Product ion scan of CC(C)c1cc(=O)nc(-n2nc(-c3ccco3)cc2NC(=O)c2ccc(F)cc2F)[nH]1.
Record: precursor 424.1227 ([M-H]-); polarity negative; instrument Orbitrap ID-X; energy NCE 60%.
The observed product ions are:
41.998 (int. 28) <CNO->
93.014 (int. 9) <C6H2F->
110.061 (int. 3)
113.020 (int. 12) <C6H3F2->
135.056 (int. 13)
153.066 (int. 100)
174.030 (int. 73)
212.051 (int. 5)
240.057 (int. 3)
267.067 (int. 5)
268.052 (int. 66)
288.059 (int. 3) <C14H8F2N3O2->
293.048 (int. 3)
